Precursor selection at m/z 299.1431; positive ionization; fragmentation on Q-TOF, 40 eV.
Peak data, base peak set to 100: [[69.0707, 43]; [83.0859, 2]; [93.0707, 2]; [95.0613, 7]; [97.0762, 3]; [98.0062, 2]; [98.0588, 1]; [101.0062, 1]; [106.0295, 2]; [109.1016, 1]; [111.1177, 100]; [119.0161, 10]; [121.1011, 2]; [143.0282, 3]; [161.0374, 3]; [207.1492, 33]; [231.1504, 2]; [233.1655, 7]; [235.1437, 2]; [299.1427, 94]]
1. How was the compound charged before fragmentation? [M+H]+
2. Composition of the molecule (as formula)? C14H22N2O3S
3. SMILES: CC1CC(C)CC(c2nc(C3CCS(=O)(=O)C3)no2)C1
